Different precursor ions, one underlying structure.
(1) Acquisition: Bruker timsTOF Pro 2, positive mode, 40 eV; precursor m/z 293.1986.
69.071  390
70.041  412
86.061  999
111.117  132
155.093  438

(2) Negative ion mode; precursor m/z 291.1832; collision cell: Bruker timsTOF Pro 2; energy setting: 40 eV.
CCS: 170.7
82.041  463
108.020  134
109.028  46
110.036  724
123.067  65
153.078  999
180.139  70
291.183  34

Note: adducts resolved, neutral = 292.1913 from 293.1986 as [M+H]+, 292.1905 from 291.1832 as [M-H]-.
FORMULA: C15H24N4O2
FRAGMENTS: from the [M-H]- precursor, 180.139 C11H18NO-, 153.078 C6H9N4O-, 110.036 C4H4N3O-, 108.020 C4H2N3O-, 82.041 C3H4N3-
NAME: 4-cyclooctanecarbonyl-3-(1H-1,2,4-triazol-3-yl)morpholine
SMILES: C1COCC(c2nc[nH]n2)N1C(=O)C1CCCCCCC1
